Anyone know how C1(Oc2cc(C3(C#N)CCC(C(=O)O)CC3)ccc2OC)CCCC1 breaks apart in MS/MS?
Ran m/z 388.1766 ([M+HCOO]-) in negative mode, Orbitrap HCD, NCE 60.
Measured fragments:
strong (>30%): 214.087
medium (5-30%): 44.998 159.032 170.097 186.056 188.084 215.095 228.102
weak (<5%): 160.040 161.061 187.076 230.118
